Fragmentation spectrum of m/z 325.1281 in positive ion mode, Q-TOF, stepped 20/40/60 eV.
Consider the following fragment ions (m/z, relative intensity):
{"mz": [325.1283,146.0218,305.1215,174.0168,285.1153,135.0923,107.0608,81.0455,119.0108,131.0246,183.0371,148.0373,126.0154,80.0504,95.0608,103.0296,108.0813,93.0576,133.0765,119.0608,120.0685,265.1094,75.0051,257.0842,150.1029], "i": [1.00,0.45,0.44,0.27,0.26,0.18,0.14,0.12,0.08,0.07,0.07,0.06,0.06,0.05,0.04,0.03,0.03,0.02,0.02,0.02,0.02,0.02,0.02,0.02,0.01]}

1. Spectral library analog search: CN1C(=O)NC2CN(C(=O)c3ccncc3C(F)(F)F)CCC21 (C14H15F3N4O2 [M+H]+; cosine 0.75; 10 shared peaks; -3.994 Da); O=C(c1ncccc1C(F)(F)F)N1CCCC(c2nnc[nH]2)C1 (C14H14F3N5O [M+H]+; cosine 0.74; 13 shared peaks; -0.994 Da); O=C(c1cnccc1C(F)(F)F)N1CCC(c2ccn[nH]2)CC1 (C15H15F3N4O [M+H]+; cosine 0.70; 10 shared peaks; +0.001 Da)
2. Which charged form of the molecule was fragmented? [M+H]+
3. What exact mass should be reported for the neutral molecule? 324.1198
4. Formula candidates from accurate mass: C15H15F3N4O (+3.2 ppm), C17H21FO3S (+3.9 ppm), C9H17FN6O6 (+4.5 ppm), C14H17FN4O4 (-7.9 ppm), C8H12F4N10 (+7.9 ppm); 52 CHNOPSFCl formulas within 10 ppm
5. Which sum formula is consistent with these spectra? C15H15F3N4O
6. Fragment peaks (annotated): 305.1215 C15H15F2N4O+, 285.1153 C15H14FN4O+, 174.0168 C7H3F3NO+, 146.0218 C6H3F3N+, 107.0608 C6H7N2+
7. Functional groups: amide, pyridine, piperidine, pyrazole, trifluoromethyl
8. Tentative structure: C1CN(C(=O)c2ccncc2C(F)(F)F)CCC1c1ccn[nH]1
